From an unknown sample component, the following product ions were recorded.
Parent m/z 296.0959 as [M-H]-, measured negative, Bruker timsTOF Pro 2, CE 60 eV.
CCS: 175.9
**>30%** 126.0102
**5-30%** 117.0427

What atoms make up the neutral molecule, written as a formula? C17H16ClN3
Give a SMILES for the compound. Cc1cccc(-c2[nH]ncc2CNc2ccc(Cl)cc2)c1
